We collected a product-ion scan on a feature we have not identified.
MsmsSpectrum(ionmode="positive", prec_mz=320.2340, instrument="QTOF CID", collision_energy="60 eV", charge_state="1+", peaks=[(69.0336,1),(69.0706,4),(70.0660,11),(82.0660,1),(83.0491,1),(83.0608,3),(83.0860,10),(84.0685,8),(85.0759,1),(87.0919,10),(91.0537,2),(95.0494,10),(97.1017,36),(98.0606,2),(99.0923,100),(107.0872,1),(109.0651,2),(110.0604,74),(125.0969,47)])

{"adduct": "[M+H]+", "neutral_mass": "319.2260", "precursor_ion": "C18H30N3O2+", "fragments": "125.0969 C8H13O+, 110.0604 C6H8NO+, 99.0923 C5H11N2+, 97.1017 C7H13+, 95.0494 C6H7O+, 87.0919 C4H11N2+, 83.0860 C6H11+, 70.0660 C4H8N+", "formula": "C18H29N3O2", "rdbe": "6", "groups": "amide; tertiary amine; piperazine", "smiles": "Cc1nc(CN2CCN(C(=O)C3C(C)(C)C3(C)C)CC2)oc1C"}
